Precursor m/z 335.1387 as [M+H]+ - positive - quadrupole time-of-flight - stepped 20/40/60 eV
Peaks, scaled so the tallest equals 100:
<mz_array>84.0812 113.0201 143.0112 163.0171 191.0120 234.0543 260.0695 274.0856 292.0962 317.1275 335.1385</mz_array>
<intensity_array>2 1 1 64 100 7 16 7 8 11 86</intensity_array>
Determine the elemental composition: C15H18F4N2O2
Suggested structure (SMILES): CC(O)CN1CCN(C(=O)c2ccc(F)c(C(F)(F)F)c2)CC1
Record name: 1-{4-[4-fluoro-3-(trifluoromethyl)benzoyl]piperazin-1-yl}propan-2-ol
